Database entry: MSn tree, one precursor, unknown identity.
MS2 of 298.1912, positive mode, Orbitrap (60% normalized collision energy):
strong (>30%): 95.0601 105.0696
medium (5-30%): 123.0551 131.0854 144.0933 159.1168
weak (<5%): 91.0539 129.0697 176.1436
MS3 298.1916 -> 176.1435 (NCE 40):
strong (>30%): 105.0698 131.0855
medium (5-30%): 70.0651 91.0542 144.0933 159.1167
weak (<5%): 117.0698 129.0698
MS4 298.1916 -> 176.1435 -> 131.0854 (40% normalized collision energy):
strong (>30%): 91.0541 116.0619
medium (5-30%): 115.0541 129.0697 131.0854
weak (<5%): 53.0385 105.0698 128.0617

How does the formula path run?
C18H24N3O+ -(C6H6N2O)-> C12H18N+ -(C2H7N)-> C10H11+
ADDUCT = [M+H]+
FORMULA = C18H23N3O
SMILES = Cc1ccc(C2CCCCN2C(=O)Cc2ccn(C)n2)cc1
